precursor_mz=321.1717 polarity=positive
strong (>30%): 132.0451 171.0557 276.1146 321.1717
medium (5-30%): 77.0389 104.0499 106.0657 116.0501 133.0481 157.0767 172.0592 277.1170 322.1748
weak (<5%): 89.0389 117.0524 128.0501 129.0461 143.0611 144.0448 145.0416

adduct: [M+H]+
neutral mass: 320.1637
candidate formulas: C19H20N4O (+2.2 ppm), C15H25FO6 (+2.8 ppm), C18H25ClN2O (-3.5 ppm), C12H17FN10 (+7.0 ppm); 30 CHNOPSFCl formulas within 10 ppm
formula: C19H20N4O
precursor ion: C19H21N4O+
neutral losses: C2H7N (dimethylamine or ethylamine) to 276.1146
diagnostic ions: 77.0389 = phenyl
rdbe: 12
smiles: c1(-n2cc(C(=O)Nc3ccccc3CN(C)C)cn2)ccccc1
name: N-{2-[(dimethylamino)methyl]phenyl}-1-phenyl-1H-pyrazole-4-carboxamide
instrument: Bruker timsTOF Pro 2
collision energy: 20/40/60 eV combined
ccs: 182.2
